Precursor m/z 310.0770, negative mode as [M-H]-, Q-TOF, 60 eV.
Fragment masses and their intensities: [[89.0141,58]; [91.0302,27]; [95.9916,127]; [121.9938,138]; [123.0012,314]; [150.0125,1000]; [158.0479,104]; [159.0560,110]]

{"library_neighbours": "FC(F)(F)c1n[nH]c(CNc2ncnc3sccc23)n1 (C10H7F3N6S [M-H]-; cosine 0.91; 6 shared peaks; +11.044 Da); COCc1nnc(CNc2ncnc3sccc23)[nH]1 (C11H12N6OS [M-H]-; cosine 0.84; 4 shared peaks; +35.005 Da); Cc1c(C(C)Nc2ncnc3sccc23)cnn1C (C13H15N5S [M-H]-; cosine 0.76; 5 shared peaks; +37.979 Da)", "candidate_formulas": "C7H15ClFN9S (-0.3 ppm), C15H13N5OS (+0.6 ppm), C12H19F2NO2S2 (+5.6 ppm); 52 CHNOPSFCl formulas within 10 ppm", "formula": "C15H13N5OS", "fragments": "159.0560 C9H7N2O-; 150.0125 C6H4N3S-", "smiles": "CC(Nc1ncnc2sccc12)c1ccc2[nH]c(=O)[nH]c2c1"}
